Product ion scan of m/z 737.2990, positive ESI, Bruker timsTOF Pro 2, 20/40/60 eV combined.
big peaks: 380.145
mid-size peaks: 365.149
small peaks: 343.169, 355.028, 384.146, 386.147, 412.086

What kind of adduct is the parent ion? [2M+Na]+
Neutral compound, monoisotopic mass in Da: 357.1552
Formula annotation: C18H22F3NO3
